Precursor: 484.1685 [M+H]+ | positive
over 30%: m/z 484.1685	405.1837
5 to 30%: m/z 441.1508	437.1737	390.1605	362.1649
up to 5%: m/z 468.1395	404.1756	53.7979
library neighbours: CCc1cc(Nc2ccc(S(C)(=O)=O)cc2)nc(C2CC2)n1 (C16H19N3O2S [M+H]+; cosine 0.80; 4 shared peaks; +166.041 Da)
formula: C28H25N3O3S
fragments: 405.1837 C27H23N3O+, 404.1756 C27H22N3O+, 390.1605 C26H20N3O+, 362.1649 C25H20N3+
class: Imidazoles
smiles: COc1ccc2cc(-c3c(-c4ccncc4)nc(-c4ccc(S(C)(=O)=O)cc4C)n3C)ccc2c1
instrument: Orbitrap ID-X
collision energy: merged NCE 20/60
